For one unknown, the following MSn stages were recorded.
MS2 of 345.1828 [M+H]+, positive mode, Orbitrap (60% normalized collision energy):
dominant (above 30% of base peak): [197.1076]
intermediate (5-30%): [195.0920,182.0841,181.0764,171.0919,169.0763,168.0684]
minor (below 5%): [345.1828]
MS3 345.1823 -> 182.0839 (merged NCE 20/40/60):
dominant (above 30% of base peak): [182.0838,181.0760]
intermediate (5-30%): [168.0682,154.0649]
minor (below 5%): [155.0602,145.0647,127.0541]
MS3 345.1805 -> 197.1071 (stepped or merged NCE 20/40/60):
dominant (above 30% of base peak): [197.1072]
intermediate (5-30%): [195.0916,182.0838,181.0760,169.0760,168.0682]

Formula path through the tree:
C20H21N6+ -(C8H11N4)-> C12H10N2+
C20H21N6+ -(C7H8N4)-> C13H13N2+
1. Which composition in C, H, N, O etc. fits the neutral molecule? C20H20N6
2. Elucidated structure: Cn1c(N2CCC(c3ccc4cccnc4n3)CC2)nc2cccnc21
